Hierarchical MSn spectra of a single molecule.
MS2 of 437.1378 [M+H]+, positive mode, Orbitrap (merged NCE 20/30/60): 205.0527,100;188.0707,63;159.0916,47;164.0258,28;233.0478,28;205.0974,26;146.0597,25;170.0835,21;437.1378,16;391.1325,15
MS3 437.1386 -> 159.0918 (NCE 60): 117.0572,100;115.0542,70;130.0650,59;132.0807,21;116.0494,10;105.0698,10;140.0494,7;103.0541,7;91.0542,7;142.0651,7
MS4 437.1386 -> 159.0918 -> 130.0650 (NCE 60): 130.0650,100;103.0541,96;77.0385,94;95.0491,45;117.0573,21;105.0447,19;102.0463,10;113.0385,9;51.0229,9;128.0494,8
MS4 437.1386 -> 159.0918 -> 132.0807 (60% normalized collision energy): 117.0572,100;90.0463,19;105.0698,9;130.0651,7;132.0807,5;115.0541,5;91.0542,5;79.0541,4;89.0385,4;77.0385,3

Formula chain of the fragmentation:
C23H22ClN4O3+ -(C13H11ClN2O3)-> C10H11N2+ -(CH3N)-> C9H8N+
C23H22ClN4O3+ -(C13H11ClN2O3)-> C10H11N2+ -(CHN)-> C9H10N+
1. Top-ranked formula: C23H21ClN4O3
2. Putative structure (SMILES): Cc1[nH]nc(-c2ccc(Cl)cc2)c1CC(=O)NC(Cc1c[nH]c2ccccc12)C(=O)O
